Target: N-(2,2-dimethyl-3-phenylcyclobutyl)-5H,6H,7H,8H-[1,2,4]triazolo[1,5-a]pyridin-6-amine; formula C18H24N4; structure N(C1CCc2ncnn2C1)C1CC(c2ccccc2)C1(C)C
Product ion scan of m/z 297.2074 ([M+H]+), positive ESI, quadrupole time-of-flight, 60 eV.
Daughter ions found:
{91.055, 97}
{96.056, 10}
{105.070, 9}
{115.055, 100}
{117.070, 83}
{122.071, 13}
{128.063, 10}
{129.070, 27}
